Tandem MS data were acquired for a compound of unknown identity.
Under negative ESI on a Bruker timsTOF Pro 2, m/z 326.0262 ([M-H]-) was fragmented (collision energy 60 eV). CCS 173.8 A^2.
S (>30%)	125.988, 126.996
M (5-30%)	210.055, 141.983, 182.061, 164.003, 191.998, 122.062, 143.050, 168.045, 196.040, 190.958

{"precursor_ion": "C14H13ClNO4S-", "fragments": "190.958 C6H4ClO3S-, 126.996 C6H4ClO-, 122.062 C7H8NO-", "formula": "C14H14ClNO4S", "rdbe": "8", "smiles": "COc1ccc(S(=O)(=O)Nc2ccc(C)c(O)c2)cc1Cl"}
